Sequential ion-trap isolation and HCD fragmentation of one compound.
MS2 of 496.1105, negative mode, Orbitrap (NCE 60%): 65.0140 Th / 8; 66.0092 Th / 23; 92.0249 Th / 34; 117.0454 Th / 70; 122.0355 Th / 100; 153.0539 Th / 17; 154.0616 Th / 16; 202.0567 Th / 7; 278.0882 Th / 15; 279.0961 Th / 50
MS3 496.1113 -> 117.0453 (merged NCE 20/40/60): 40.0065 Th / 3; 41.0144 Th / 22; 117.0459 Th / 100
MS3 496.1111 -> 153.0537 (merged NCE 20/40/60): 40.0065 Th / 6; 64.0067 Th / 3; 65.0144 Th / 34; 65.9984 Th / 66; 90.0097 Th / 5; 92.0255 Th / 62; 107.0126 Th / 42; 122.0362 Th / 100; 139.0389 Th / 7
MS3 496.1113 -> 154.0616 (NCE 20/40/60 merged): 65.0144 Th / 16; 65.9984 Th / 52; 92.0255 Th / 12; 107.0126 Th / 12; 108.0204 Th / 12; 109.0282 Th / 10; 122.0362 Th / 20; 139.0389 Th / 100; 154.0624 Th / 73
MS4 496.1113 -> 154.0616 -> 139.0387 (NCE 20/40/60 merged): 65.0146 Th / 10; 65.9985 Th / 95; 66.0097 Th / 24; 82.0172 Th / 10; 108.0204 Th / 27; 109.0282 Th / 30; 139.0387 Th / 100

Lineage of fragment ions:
C23H22N5O4S2- -(C17H14N2O2S2)-> C6H8N3O2- -(CH3)-> C5H5N3O2-
adduct: [M-H]-
formula: C23H23N5O4S2
smiles: n1c(-c2ccc(CC)cc2)csc1Nc1ccc(S(=O)(=O)Nc2cc(OC)nc(OC)n2)cc1
